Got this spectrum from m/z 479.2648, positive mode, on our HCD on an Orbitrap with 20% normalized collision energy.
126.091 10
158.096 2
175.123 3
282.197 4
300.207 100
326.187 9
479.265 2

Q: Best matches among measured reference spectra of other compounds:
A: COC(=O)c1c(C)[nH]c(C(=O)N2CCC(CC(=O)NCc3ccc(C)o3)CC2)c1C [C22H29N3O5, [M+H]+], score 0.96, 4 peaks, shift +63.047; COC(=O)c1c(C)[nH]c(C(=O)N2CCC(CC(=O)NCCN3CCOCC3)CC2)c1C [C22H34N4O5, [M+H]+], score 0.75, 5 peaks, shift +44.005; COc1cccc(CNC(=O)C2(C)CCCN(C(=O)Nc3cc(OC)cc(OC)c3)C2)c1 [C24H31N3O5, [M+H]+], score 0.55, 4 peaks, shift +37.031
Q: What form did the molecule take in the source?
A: [M+H]+
Q: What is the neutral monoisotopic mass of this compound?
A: 478.2580
Q: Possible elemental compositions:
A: C27H34N4O4 (-1.0 ppm), C26H42Cl2F2O (-1.2 ppm), C16H39FN6O7S (-2.0 ppm), C24H41ClF2N2OS (-4.4 ppm); 78 CHNOPSFCl formulas within 5 ppm
Q: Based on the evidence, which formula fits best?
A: C27H34N4O4
Q: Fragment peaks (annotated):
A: 326.187 C19H24N3O2+, 300.207 C18H26N3O+, 282.197 C18H24N3+, 126.091 C7H12NO+
Q: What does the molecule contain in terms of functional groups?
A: ester; amide; methoxy; benzene ring; indole; piperidine
Q: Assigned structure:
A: COC(=O)c1c(C)[nH]c(C(=O)N2CCC(CC(=O)NCCc3c[nH]c4ccc(C)cc34)CC2)c1C
